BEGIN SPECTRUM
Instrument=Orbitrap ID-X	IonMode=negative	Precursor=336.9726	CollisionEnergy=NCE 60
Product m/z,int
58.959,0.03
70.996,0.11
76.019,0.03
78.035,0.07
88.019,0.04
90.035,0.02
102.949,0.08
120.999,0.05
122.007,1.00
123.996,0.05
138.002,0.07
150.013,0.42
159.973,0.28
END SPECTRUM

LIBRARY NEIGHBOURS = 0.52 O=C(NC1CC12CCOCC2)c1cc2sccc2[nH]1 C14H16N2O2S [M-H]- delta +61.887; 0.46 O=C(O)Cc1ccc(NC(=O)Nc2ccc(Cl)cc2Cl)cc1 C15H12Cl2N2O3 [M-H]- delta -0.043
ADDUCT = [M-H]-
FORMULA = C13H8Cl2N4OS
SMILES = O=C(Nc1ccc(Cl)c(Cl)c1)Nc1ccc2nnsc2c1
NAME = BTdCPU
